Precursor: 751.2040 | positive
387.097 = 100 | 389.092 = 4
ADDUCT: [2M+Na]+
FORMULA: C15H19F3N2O3S
PRECURSOR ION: C30H38F6N4NaO6S2+
SMILES: CCNC(=O)C1(NS(=O)(=O)c2ccc(C(F)(F)F)cc2)CCCC1
INSTRUMENT: Bruker timsTOF Pro 2
COLLISION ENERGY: 40 eV
CCS: 261.7
